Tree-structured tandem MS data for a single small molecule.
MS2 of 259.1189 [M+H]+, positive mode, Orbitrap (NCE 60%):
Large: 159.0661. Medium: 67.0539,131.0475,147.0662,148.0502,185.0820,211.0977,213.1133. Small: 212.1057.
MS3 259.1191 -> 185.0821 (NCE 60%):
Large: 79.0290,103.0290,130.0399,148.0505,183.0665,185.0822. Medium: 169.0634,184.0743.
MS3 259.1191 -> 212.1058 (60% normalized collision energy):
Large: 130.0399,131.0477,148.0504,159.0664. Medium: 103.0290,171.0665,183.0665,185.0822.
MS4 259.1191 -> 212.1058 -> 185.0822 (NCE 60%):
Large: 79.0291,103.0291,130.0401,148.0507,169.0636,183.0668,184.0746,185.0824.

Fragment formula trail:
C13H15N4O2+ -(C3H6O2)-> C10H9N4+
C13H15N4O2+ -(CH3O2)-> C12H12N4+ -(C2H3)-> C10H9N4+
1. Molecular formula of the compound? C13H14N4O2
2. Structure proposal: O=C(O)C1CCN(c2ccc3nccnc3n2)CC1
